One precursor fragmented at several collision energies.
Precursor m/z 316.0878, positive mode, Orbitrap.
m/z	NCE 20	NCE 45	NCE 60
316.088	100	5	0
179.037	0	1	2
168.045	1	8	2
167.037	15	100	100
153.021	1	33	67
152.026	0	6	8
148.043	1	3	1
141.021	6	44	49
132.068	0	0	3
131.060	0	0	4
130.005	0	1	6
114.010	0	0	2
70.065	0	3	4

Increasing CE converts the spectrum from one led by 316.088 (C13H19ClN3O2S+) to one led by 167.037 (C8H8ClN2+).
{"adduct": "[M+H]+", "formula": "C13H18ClN3O2S", "smiles": "CN(CC1CN(c2ccc(Cl)cn2)C1)S(=O)(=O)C1CC1"}
